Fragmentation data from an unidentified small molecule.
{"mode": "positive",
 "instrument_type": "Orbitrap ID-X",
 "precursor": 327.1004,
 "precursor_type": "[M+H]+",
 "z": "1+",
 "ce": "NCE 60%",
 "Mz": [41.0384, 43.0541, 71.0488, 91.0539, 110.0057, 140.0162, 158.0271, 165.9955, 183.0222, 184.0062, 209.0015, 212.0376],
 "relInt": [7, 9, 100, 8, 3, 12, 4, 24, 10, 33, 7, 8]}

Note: [M+H]+ assumed; M = 327.1004 - 1.0073 = 326.0931 Da.
Of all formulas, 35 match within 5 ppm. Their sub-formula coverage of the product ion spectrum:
C16H15N4O2P -0.4 ppm, 76%
C12H20F2N2O2S2 -0.9 ppm, 85%
C15H11FN6O2 +1.1 ppm, 75%
C14H18N2O5S -1.6 ppm, 100%
C12H12F2N6O3 -2.4 ppm, 80%
The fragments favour C14H18N2O5S (-1.6 ppm; RDBE 7).
Given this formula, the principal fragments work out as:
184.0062 C7H6NO3S+, loss of C7H13NO2
183.0222 C7H7N2O2S+, loss of C7H12O3
165.9955 C7H4NO2S+, loss of C7H15NO3
140.0162 C6H6NOS+, loss of C8H13NO4
71.0488 C4H7O+, loss of C10H12N2O4S
So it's CCOC(=O)c1sc(NC(=O)C2CCCO2)c(C(N)=O)c1C, which fits C14H18N2O5S.
